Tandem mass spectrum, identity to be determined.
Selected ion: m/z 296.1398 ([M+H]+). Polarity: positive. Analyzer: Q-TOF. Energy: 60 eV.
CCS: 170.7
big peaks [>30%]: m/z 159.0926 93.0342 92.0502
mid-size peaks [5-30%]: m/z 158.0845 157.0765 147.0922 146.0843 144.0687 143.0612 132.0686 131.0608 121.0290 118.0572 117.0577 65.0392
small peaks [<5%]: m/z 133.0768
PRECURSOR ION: C17H18N3O2+
FORMULA: C17H17N3O2
RDBE: 11
SMILES: Cc1cccn2cc(CCNC(=O)c3cccc(O)c3)nc12
NAME: 3-hydroxy-N-(2-{8-methylimidazo[1,2-a]pyridin-2-yl}ethyl)benzamide
